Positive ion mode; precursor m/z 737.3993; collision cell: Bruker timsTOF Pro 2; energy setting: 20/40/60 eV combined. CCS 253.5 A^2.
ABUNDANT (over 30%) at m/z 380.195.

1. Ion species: [2M+Na]+
2. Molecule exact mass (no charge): 357.2052
3. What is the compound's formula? C20H27N3O3
4. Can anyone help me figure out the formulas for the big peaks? 380.195 C20H27N3NaO3+
